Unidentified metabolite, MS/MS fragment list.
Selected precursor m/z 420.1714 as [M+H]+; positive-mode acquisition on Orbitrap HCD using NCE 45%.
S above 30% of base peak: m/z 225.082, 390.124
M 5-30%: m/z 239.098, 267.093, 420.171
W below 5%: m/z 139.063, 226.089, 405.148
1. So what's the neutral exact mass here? 419.1645
2. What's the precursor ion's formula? C24H23FN3O3+
3. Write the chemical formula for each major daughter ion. 405.148 C23H20FN3O3+; 390.124 C22H17FN3O3+; 267.093 C16H12FN2O+; 239.098 C15H12FN2+; 225.082 C14H10FN2+; 139.063 C7H9NO2+
4. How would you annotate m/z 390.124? C22H17FN3O3+
5. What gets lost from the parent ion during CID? CH3 (a methyl radical) to 405.148
6. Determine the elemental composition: C24H22FN3O3
7. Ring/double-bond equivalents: 15
8. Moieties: amide, methoxy, benzene ring, pyridine, imidazole, aryl fluoride
9. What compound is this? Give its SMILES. COc1ccc(OC)c(NC(=O)CCc2c(-c3ccc(F)cc3)nc3ccccn23)c1
